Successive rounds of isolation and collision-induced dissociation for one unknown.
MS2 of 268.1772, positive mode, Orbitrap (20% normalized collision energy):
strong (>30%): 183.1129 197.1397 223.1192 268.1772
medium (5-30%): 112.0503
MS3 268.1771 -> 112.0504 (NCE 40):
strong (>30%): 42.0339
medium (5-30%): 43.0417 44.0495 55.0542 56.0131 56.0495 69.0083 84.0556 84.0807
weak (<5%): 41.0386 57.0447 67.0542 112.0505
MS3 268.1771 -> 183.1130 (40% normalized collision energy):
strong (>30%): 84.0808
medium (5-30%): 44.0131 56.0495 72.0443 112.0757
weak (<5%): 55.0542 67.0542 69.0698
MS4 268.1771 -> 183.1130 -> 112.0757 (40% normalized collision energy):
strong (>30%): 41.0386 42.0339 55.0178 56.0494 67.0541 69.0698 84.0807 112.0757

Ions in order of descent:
C12H22N5O2+ -(C8H16N2O)-> C4H6N3O+
1. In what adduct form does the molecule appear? [M+H]+
2. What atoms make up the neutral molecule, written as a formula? C12H21N5O2
3. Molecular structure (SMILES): CCNC(=O)N1CCCC(c2nc(N(C)C)no2)C1
